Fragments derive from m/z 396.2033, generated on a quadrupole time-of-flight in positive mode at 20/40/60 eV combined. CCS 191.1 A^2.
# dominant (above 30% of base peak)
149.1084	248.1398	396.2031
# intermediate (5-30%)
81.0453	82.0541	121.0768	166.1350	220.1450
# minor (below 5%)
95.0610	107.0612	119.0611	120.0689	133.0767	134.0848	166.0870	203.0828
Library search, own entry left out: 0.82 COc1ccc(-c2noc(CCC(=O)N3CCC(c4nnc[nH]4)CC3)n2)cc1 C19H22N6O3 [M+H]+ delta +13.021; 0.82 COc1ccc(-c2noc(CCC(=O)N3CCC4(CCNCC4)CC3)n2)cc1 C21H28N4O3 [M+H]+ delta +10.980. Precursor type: [M+H]+. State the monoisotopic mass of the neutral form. 395.1957. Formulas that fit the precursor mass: C14H30F4N3O3P (-0.2 ppm), C21H25N5O3 (+0.7 ppm), C20H29NO7 (+4.1 ppm); 62 CHNOPSFCl formulas within 10 ppm. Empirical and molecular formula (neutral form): C21H25N5O3. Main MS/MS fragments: 248.1398 C13H18N3O2+; 220.1450 C12H18N3O+; 166.1350 C9H16N3+; 149.1084 C9H13N2+; 81.0453 C4H5N2+. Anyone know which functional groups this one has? amide, methoxy, benzene ring, piperidine, imidazole. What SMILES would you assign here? C(c1ncc[nH]1)C1CCN(C(=O)CCc2nc(-c3ccc(OC)cc3)no2)CC1.
